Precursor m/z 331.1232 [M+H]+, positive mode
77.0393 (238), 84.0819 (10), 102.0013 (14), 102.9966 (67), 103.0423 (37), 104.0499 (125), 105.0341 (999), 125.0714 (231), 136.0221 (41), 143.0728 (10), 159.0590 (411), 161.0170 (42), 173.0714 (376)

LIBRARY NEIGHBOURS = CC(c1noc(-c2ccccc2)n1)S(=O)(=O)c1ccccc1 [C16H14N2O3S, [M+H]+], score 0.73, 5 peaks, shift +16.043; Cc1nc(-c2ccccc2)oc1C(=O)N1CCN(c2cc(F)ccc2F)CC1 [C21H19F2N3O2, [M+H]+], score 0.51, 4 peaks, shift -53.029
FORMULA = C16H18N4O2S
PRECURSOR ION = C16H19N4O2S+
FRAGMENTS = 173.0714 C10H9N2O+, 159.0590 C6H11N2OS+, 77.0393 C6H5+
SMILES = CC(Sc1nnc(C(C)(C)C)o1)c1noc(-c2ccccc2)n1
INSTRUMENT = Bruker timsTOF Pro 2
COLLISION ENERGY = 40 eV
CCS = 180.7
